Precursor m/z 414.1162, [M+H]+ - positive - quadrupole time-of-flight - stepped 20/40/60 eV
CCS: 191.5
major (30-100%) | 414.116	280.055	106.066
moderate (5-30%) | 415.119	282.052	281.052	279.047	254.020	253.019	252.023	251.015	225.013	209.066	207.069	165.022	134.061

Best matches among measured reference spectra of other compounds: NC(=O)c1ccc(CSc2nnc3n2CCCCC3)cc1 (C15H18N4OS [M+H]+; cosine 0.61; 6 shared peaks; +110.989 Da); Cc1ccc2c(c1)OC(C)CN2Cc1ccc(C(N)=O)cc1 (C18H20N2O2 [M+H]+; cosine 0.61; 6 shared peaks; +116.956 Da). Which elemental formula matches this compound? C20H20ClN5OS. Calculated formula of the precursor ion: C20H21ClN5OS+. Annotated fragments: 279.047 C12H12ClN4S+; 251.015 C10H8ClN4S+; 134.061 C8H8NO+; 106.066 C7H8N+. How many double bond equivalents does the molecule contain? 13. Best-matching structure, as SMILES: NC(=O)c1ccc(CSc2nnc(N3CCCC3)n2-c2cccc(Cl)c2)cc1.
